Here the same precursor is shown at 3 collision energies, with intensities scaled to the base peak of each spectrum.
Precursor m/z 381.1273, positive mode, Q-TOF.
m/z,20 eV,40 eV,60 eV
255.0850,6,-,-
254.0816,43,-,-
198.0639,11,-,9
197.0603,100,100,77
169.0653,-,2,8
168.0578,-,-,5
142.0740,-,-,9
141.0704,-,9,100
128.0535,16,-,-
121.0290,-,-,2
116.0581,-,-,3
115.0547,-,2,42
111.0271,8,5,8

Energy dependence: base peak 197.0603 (C13H9O2+) at low CE -> 141.0704 (C11H9+) at high CE.
Which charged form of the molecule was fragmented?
[M+H]+
Give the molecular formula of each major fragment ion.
254.0816 C15H12NO3+; 197.0603 C13H9O2+; 141.0704 C11H9+; 128.0535 C6H10NS+
Write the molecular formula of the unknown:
C21H20N2O3S
Output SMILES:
O=C(CNC(=O)c1ccc(Oc2ccccc2)cc1)NCCc1cccs1
